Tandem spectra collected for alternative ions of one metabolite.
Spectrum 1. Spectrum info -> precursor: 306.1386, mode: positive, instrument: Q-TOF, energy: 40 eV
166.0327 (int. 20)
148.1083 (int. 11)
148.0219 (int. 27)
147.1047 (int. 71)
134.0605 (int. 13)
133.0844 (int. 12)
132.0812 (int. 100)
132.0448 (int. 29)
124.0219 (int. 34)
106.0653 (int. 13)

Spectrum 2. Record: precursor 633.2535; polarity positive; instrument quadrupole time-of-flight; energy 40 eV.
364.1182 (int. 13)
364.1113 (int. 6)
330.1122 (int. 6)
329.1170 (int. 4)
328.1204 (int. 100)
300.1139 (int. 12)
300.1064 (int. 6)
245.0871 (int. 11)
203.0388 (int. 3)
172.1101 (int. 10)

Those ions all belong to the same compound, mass 305.1313 from 306.1386 as [M+H]+; 305.1321 from 633.2535 as [2M+Na]+.
Anyone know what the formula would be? C14H19N5OS. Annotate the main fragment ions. from the [M+H]+ precursor, 166.0327 C8H8NOS+, 148.0219 C8H6NS+, 147.1047 C10H13N+, 132.0812 C9H10N+, 132.0448 C8H6NO+. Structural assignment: CCC(C)c1ccccc1NC(=O)CSc1nnnn1C.
